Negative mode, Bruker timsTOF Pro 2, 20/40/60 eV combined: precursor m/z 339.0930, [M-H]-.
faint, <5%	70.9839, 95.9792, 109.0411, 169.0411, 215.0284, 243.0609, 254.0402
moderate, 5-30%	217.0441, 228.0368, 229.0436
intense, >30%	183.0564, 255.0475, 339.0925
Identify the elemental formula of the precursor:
C17H15N4O2S-
What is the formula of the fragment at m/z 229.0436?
C12H9N2OS-
Loss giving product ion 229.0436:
C5H6N2O
What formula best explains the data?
C17H16N4O2S
Anyone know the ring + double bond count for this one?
12
Output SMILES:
Cc1c(-c2ccccc2)[nH]c(SCc2nnc(C3CC3)o2)nc1=O
